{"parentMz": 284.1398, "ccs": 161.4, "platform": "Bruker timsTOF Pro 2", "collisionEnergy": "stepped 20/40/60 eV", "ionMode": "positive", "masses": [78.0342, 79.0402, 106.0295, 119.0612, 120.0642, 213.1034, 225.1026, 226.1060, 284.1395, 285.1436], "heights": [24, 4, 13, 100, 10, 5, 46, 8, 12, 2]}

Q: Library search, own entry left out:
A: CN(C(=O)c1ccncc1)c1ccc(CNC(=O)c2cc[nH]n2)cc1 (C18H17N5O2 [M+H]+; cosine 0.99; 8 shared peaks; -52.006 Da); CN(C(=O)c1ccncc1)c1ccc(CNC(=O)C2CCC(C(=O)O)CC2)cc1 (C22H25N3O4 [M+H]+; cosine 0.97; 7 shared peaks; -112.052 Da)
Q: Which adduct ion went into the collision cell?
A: [M+H]+
Q: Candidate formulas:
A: C16H17N3O2 (+1.6 ppm), C10H19F2N3O4 (-6.5 ppm), C9H22FN5S2 (+8.7 ppm); 21 CHNOPSFCl formulas within 10 ppm
Q: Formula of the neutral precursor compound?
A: C16H17N3O2
Q: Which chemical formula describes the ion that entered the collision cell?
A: C16H18N3O2+
Q: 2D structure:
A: CC(=O)NCc1ccc(N(C)C(=O)c2ccncc2)cc1
